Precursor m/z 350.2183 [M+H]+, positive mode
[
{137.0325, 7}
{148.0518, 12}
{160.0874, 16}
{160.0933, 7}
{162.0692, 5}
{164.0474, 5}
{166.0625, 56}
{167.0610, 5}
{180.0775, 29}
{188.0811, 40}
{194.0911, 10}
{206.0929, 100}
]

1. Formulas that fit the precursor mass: C17H27N5O3 (-1.0 ppm), C15H32N3O4P (-5.8 ppm), C16H32ClN3O3 (-6.3 ppm); 18 CHNOPSFCl formulas within 10 ppm
2. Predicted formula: C17H27N5O3
3. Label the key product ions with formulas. 206.0929 C10H12N3O2+; 188.0811 C10H10N3O+; 166.0625 C7H8N3O2+
4. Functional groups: ester; amide; tertiary amine; pyrimidine
5. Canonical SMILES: CCOC(=O)c1cnc(N2CCCN(CC(=O)N(C)C)CC2)nc1C
6. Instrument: Bruker timsTOF Pro 2
7. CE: 60 eV
8. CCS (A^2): 184.6
